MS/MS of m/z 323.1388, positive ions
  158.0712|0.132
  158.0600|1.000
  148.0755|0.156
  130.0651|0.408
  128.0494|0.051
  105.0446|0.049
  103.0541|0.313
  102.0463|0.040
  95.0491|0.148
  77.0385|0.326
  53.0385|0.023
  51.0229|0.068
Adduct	[M+H]+
Neutral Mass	322.1317
Formula	C19H18N2O3
Fragments	158.0600 C10H8NO+; 130.0651 C9H8N+; 77.0385 C6H5+
Diagnostic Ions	77.0385 = phenyl
Smiles	Cn1ccc2cc(C(=O)NC(Cc3ccccc3)C(=O)O)ccc21
Name	EiM08-36796
Instrument	Orbitrap ID-X, MSn scans merged into one pseudo-MS2
Collision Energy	stepped or merged NCE 15/20/40/60
